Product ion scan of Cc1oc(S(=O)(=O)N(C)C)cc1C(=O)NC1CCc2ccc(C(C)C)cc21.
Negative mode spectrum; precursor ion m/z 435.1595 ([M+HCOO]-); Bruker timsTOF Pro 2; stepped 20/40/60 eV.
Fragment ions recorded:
(108.012;497), (280.134;468), (281.143;59), (325.191;396), (389.153;999)
CCS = 206.8
